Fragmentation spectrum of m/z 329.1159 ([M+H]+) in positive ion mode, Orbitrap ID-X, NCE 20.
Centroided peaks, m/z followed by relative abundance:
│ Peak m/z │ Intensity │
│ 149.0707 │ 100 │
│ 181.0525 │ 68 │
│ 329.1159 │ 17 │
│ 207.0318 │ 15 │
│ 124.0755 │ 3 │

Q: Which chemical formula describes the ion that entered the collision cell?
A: C17H18ClN4O+
Q: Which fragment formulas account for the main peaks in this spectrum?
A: 207.0318 C10H8ClN2O+; 181.0525 C9H10ClN2+; 149.0707 C8H9N2O+
Q: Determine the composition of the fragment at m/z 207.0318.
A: C10H8ClN2O+
Q: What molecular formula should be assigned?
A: C17H17ClN4O
Q: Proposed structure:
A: c1cnc(CNC(=O)c2c(CC)nc3ccc(Cl)cn23)cc1C
